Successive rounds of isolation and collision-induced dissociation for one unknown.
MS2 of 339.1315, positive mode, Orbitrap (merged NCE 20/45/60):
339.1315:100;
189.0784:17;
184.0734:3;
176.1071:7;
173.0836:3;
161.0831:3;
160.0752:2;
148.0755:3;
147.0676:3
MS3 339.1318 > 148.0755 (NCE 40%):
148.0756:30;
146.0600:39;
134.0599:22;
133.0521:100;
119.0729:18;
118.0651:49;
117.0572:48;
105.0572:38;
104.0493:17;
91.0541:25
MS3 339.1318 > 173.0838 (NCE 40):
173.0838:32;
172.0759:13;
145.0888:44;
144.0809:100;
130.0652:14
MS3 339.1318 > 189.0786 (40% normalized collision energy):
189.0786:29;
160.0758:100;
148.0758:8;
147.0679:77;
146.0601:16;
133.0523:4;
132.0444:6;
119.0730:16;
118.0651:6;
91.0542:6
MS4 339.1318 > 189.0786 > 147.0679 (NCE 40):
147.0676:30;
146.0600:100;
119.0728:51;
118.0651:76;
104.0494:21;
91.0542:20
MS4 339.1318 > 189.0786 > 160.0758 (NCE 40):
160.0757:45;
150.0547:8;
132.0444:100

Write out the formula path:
C17H20N2NaO4+ -(C8H10NNaO3)-> C9H10NO+
C17H20N2NaO4+ -(C6H9NNaO3)-> C11H11NO+
C17H20N2NaO4+ -(C6H9NNaO2)-> C11H11NO2+ -(C2H2O)-> C9H9NO+
C17H20N2NaO4+ -(C6H9NNaO2)-> C11H11NO2+ -(CHO)-> C10H10NO+
Q: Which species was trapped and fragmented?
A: [M+Na]+
Q: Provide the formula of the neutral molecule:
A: C17H20N2O4
Q: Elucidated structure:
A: COc1cccc2c1N(C(=O)COCc1cc(C)on1)CCC2
